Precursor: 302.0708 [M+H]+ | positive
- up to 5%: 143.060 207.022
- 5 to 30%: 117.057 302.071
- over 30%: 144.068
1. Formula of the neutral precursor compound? C13H11N5O2S
2. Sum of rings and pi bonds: 11
3. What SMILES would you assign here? c1ccc(NS(=O)(=O)c2cnc(N)nc2)c2ncccc12
4. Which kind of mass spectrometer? Orbitrap ID-X
5. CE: stepped or merged NCE 20/30/60
